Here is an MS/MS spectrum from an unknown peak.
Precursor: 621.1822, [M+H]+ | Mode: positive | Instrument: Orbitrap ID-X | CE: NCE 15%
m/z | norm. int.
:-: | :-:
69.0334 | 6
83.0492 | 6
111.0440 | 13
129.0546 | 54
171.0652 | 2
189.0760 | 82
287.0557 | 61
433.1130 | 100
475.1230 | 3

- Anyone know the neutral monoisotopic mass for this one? 620.1741
- formula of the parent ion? C29H33O15+
- Major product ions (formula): 433.1130 C21H21O10+, 287.0557 C15H11O6+, 189.0760 C8H13O5+
- Fragment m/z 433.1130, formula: C21H21O10+
- Which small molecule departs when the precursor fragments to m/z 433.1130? C8H12O5
- Formula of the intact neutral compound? C29H32O15
- From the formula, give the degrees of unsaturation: 14
- What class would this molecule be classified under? Flavonoid glycosides
- To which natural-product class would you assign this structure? Shikimates and Phenylpropanoids > Flavonoids
- Detected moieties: ester, phenol, alcohol, glycoside, benzene ring
- Inferred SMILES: CC(=O)OC1C(C)OC(Oc2c(-c3ccc(O)cc3)oc3cc(OC4OC(C)C(O)C(O)C4O)cc(O)c3c2=O)C(O)C1O
